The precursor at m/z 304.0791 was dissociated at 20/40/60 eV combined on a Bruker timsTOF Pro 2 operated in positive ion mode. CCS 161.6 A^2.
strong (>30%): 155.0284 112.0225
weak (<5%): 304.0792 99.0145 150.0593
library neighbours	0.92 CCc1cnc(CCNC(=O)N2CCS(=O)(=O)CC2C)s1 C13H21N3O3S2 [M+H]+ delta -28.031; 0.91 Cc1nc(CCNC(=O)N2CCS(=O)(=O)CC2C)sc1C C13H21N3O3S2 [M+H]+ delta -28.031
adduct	[M+H]+
formula	C11H17N3O3S2
smiles	CC1CS(=O)(=O)CCN1C(=O)NCCc1nccs1
